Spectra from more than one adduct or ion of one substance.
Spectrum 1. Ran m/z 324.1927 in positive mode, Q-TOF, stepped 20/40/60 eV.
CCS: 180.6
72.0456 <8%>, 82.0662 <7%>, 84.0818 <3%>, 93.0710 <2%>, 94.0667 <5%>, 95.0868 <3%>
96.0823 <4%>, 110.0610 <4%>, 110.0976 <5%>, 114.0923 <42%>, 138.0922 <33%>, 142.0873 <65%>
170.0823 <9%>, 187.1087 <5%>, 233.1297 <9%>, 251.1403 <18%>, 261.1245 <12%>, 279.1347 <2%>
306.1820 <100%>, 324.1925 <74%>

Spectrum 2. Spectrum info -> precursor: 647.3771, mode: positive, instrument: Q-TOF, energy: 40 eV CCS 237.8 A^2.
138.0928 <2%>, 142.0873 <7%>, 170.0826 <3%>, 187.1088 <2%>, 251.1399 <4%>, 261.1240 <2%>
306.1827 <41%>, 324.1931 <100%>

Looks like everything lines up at 323.1854 from 324.1927 as [M+H]+, 323.1849 from 647.3771 as [2M+H]+ neutral.
FORMULA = C16H25N3O4
FRAGMENTS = from the [M+H]+ precursor, 306.1820 C16H24N3O3+; 251.1403 C13H19N2O3+; 142.0873 C7H12NO2+; 138.0922 C8H12NO+; 114.0923 C6H12NO+
SMILES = CN(C)C(=O)C1CCC(C(=O)NC2CCC(=O)NC23CCC3)O1
